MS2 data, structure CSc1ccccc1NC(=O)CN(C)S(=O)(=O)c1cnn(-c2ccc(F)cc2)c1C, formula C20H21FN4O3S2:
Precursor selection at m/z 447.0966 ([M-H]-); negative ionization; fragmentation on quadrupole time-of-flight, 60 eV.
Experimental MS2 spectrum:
big peaks [above 30% of base peak] at m/z 134.0412 / 175.0680 [C10H8FN2-].
mid-size peaks [5-30%] at m/z 114.0350 [C8H4N-] / 123.0153 / 136.0568 / 150.0021 [C7H4NOS-] / 159.0367 [C9H4FN2-].
small peaks [below 5%] at m/z 95.0294 [C6H4F-] / 138.0361 / 148.0446 / 161.0524 [C9H6FN2-] / 163.0668 [C9H8FN2-] / 179.0623 / 227.0307 / 268.0570.
Collision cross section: 197.0
